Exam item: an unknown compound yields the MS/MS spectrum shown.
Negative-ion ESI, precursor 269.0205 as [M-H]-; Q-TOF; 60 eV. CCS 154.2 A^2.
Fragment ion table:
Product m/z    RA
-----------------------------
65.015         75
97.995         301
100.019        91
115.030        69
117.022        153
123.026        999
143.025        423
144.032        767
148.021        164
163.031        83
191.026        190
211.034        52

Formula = C11H8F2N2O2S
Groups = amide; benzene ring; thiazole
Smiles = O=C(Nc1nccs1)c1ccc(OC(F)F)cc1
